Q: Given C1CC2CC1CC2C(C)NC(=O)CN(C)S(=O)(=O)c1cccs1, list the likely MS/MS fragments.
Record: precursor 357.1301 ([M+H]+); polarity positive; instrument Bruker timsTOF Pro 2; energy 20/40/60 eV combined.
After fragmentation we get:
**MAJOR (> 30 %)** 81.070 [C6H9+] 123.118 [C9H15+] 146.958 [C4H3O2S2+] 190.000 [C6H8NO2S2+] 235.021
**MODERATE (5–30 %)** 67.055 [C5H7+] 79.055 [C6H7+] 357.131 [C16H25N2O3S2+]
Ion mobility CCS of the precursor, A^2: 185.3
